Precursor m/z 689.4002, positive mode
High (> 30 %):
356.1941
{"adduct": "[2M+Na]+", "neutral_mass": "333.2052", "formula": "C18H27N3O3", "fragments": "356.1941 C18H27N3NaO3+", "rdbe": "7", "instrument": "Bruker timsTOF Pro 2", "collision_energy": "60 eV", "ccs": "263.9"}
